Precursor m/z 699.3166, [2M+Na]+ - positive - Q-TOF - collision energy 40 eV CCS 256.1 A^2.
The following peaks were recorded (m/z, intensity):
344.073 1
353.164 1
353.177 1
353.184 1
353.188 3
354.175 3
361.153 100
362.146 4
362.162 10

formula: C20H22N2O3
fragments: 361.153 C20H22N2NaO3+
